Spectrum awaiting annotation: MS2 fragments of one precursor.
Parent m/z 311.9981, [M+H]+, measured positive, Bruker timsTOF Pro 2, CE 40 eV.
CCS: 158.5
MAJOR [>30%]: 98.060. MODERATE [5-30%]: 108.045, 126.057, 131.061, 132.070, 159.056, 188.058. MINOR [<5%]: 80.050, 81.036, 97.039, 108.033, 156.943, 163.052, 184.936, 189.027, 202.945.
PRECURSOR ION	C11H11BrN3O3+
FORMULA	C11H10BrN3O3
RDBE	8
GROUPS	amide; furan; aryl bromide
SMILES	C1CC(C(N)=O)(c2nc(-c3ccc(Br)o3)no2)C1
